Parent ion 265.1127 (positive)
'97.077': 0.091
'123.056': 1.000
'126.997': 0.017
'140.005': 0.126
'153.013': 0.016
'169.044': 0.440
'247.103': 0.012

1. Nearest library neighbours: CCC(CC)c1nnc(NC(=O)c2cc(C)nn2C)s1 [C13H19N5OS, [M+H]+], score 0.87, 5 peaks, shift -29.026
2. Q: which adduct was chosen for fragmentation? [M+H]+
3. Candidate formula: C12H16N4OS
4. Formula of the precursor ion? C12H17N4OS+
5. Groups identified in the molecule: amide, pyrazole, thiazole
6. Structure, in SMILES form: CCCc1csc(NC(=O)c2cc(C)nn2C)n1
7. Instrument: Bruker timsTOF Pro 2
8. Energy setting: 40 eV
9. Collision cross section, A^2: 164.5
